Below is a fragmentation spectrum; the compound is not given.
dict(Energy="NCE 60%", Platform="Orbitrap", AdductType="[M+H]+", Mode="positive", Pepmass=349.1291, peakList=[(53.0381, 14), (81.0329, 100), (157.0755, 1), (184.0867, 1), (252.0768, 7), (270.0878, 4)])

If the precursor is [M+H]+, then M = 349.1291 - 1.0073 = 348.1218 Da.
Formula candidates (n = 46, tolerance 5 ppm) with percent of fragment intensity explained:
C19H16N4O3 -1.2 ppm, 100%
C14H17ClN8O +1.3 ppm, 100%
C12H16N10OS -3.2 ppm, 100%
Equal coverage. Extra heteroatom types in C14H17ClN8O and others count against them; C19H16N4O3 stands (-1.2 ppm, RDBE 14).
Fragment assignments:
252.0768 C14H10N3O2+, loss of C5H7NO
81.0329 C5H5O+, loss of C14H12N4O2
53.0381 C4H5+, loss of C15H12N4O3
Bond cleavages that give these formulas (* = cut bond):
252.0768 *C(=O)c1c[nH]c2c(c(C)nn2-c2ccccc2)c1=O
81.0329 *Cc1ccco1
The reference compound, Cc1nn(-c2ccccc2)c2[nH]cc(C(=O)NCc3ccco3)c(=O)c12, has the formula C19H16N4O3.
